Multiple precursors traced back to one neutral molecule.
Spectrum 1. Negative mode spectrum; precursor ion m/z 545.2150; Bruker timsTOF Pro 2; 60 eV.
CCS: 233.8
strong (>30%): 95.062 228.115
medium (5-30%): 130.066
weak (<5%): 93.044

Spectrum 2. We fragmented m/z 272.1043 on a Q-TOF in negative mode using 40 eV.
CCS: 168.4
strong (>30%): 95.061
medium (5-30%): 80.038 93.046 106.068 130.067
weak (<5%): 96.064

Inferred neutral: 273.1111 from 545.2150 as [2M-H]-; 273.1116 from 272.1043 as [M-H]-
Formula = C14H15N3O3
Fragments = from the [2M-H]- precursor, 228.115 C13H14N3O-; 95.062 C5H7N2-; 93.044 C5H5N2-
Smiles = CCc1cc(C(=O)Nc2ccc(C)c(C(=O)O)c2)n[nH]1
